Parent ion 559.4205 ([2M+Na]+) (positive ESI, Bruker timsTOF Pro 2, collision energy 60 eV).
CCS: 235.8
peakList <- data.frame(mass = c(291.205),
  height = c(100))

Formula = C15H28N2O2
Precursor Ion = C30H56N4NaO4+
Fragments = 291.205 C15H28N2NaO2+
